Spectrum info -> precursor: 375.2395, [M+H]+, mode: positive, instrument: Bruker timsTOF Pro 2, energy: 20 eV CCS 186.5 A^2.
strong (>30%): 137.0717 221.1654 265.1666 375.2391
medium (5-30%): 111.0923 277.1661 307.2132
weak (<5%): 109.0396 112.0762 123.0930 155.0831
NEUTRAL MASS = 374.2318
PRECURSOR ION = C20H31N4O3+
FRAGMENTS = 265.1666 C13H21N4O2+; 221.1654 C13H21N2O+; 137.0717 C7H9N2O+
FORMULA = C20H30N4O3
GROUPS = amide; pyrazole
SMILES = CCn1ncc(C(=O)N2CCN(C(=O)C3CC3)C3(CCOCC3)CC2)c1C
NAME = 7-cyclopropanecarbonyl-10-(1-ethyl-5-methyl-1H-pyrazole-4-carbonyl)-3-oxa-7,10-diazaspiro[5.6]dodecane
